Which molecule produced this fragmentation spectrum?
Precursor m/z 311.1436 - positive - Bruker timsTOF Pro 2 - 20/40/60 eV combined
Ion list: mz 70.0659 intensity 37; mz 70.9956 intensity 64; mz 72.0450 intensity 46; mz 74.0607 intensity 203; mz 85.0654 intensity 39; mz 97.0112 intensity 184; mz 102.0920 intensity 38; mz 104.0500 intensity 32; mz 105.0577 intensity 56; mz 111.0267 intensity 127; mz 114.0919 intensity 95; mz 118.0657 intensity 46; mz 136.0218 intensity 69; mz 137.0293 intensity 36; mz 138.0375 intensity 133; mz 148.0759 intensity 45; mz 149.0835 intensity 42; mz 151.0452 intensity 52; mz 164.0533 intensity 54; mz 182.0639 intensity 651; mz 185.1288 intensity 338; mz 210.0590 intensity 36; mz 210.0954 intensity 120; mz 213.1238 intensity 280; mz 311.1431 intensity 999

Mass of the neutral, [M+H]+ basis: 311.1436 - 1.0073 = 310.1363 Da
10 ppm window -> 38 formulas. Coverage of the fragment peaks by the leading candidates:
C15H22N2O3S +3.9 ppm, 100%
C9H23N6O2PS +7.2 ppm, 91%
C8H19FN8O2S +8.9 ppm, 95%
Record: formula C15H22N2O3S; mass accuracy +3.9 ppm; RDBE 6; chosen by fragment support.
Peak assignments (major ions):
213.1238 C10H17N2O3+, loss of C5H6S
185.1288 C9H17N2O2+, loss of C6H6OS
182.0639 C9H12NOS+, loss of C6H11NO2
138.0375 C7H8NS+, loss of C8H15NO3
111.0267 C6H7S+, loss of C9H16N2O3
97.0112 C5H5S+, loss of C10H18N2O3
74.0607 C3H8NO+, loss of C12H15NO2S
Pieces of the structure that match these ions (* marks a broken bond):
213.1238 *CN(CCO*)CC(=O)NCC1CCCO1
182.0639 *CN1CCOC(c2cccs2)C1
111.0267 *CC(*)c1cccs1
97.0112 *C(*)c1cccs1
Confirmed: O=C(CN1CCOC(c2cccs2)C1)NCC1CCCO1 (C15H22N2O3S).
